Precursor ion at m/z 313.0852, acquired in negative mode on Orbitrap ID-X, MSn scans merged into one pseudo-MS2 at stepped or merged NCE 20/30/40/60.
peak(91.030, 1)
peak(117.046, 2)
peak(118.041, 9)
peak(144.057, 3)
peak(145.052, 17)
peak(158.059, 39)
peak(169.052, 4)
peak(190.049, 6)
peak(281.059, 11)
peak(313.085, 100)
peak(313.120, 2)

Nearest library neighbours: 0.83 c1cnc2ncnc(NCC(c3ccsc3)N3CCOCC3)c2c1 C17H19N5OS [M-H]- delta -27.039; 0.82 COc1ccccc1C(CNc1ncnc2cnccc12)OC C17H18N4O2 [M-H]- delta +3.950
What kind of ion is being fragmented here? [M-H]-
Suggest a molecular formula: C16H15ClN4O
Any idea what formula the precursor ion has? C16H14ClN4O-
List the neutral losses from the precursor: CH4O (methanol) to 281.059
SMILES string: COC(CNc1ncnc2ncccc12)c1ccccc1Cl
